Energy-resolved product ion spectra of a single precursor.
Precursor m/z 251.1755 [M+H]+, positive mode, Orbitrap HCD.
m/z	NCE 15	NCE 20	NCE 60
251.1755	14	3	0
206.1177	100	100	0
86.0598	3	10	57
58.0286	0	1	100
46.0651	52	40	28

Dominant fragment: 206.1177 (C12H16NO2+) at low energy, 58.0286 (C2H4NO+) at high energy.
FORMULA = C14H22N2O2
CLASS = Benzene and substituted derivatives / Phenoxy compounds
NAME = rivastigmine
SMILES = CCN(C)C(=O)Oc1cccc(C(C)N(C)C)c1
